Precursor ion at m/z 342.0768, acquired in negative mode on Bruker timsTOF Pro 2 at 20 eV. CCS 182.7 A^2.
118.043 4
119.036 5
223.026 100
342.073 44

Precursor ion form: [M-H]-. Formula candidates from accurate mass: C16H14ClN5O2 (+1.4 ppm), C10H16ClF2N5O4 (-5.3 ppm), C9H16F3N7S2 (-5.8 ppm), C16H19ClFNO2S (+9.2 ppm), C13H15ClF5N3 (-9.9 ppm); 87 CHNOPSFCl formulas within 10 ppm. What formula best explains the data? C16H14ClN5O2. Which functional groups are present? amide, benzene ring, imidazole, aryl chloride. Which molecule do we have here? 4-chloro-N-[2-({imidazo[1,2-a]pyrazin-8-yl}formamido)ethyl]benzamide. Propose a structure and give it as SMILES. O=C(NCCNC(=O)c1nccn2ccnc12)c1ccc(Cl)cc1.
